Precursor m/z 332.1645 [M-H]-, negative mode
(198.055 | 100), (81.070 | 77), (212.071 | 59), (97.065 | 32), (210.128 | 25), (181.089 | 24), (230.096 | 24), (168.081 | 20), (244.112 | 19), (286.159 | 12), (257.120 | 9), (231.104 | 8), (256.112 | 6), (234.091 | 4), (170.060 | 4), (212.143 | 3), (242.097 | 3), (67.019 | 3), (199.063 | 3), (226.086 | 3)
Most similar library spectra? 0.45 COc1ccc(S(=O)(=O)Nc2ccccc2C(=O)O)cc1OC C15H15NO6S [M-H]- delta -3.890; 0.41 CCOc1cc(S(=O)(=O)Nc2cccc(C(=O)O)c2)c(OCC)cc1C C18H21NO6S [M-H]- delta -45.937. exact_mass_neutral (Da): 333.1729. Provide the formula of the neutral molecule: C22H23NO2. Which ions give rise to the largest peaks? 286.159 C21H20N-; 244.112 C18H14N-; 230.096 C17H12N-; 212.071 C13H10NO2-; 210.128 C15H16N-; 198.055 C12H8NO2-; 181.089 C13H11N-; 168.081 C12H10N-. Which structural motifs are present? benzene ring; pyridine. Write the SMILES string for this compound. CCCCc1c(O)cc(-c2ccccc2)n(Cc2ccccc2)c1=O. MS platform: Orbitrap ID-X. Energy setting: 60% (normalized).
